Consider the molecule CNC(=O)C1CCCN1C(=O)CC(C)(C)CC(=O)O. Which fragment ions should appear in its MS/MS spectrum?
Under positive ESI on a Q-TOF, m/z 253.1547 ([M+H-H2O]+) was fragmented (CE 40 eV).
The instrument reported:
productMz: [68.0494,70.0651,83.0493,97.0657,128.1066,129.1027,166.1237,225.1614]
RelativeIntensity: [2,100,80,11,3,20,10,12]
ion: ["C4H6N+","C4H8N+","C5H7O+","C6H9O+","C7H14NO+","C6H13N2O+","C10H16NO+","C12H21N2O2+"]
Collision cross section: 155.3
